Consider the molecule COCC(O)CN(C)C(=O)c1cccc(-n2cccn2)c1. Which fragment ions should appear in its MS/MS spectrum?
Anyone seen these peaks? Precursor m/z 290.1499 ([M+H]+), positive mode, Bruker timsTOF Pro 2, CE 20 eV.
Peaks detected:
[
102.092 (Intensität 85) [C5H12NO+]
143.061 (Intensität 51) [C9H7N2+]
171.056 (Intensität 1000) [C10H7N2O+]
258.125 (Intensität 541) [C14H16N3O2+]
259.118 (Intensität 86)
272.140 (Intensität 356) [C15H18N3O2+]
290.151 (Intensität 104) [C15H20N3O3+]
]
